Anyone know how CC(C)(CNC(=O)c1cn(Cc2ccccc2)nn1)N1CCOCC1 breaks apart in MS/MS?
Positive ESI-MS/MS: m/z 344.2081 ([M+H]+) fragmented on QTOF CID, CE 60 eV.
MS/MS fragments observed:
WEAK (below 5%): 130.0656; 65.0386 [C5H5+] | MEDIUM (5-30%): 103.0545; 88.0759 [C4H10NO+] | STRONG (above 30% of base peak): 91.0543 [C7H7+]
Collision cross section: 187.8
